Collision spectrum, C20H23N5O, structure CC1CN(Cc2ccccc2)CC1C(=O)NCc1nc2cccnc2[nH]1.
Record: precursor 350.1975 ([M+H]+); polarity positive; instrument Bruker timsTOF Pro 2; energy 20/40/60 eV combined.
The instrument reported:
```
350.1980, 100 [C20H24N5O+]
91.0544, 93 [C7H7+]
202.1236, 28 [C13H16NO+]
132.0557, 14 [C7H6N3+]
222.1045, 12
149.0825, 10 [C7H9N4+]
239.1330, 6
83.0495, 4 [C5H7O+]
220.0868, 4
120.0556, 2 [C6H6N3+]
110.0605, 2 [C6H8NO+]
```
Collision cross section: 190.5
